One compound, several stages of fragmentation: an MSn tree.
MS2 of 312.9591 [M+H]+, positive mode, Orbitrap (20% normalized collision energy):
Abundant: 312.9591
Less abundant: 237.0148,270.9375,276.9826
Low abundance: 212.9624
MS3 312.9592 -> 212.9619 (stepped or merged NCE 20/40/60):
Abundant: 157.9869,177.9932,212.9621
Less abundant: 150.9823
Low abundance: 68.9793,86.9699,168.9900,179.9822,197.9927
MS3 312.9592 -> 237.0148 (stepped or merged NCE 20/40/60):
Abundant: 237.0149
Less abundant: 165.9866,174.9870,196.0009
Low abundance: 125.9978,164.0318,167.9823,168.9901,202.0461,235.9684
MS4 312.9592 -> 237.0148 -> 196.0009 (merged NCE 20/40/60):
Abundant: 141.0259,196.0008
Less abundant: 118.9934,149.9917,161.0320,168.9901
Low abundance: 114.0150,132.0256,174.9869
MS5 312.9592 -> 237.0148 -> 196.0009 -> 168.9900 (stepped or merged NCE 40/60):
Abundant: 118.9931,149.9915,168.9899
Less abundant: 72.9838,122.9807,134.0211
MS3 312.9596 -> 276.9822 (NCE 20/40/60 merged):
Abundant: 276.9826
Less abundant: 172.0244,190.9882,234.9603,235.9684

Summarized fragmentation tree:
C8H5ClF3N4S2+ -(C2H2N3S)-> C6H3ClF3NS+
C8H5ClF3N4S2+ -(ClH)-> C8H4F3N4S2+
{"formula": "C8H4ClF3N4S2", "smiles": "Nc1nnc(Sc2ncc(C(F)(F)F)cc2Cl)s1"}
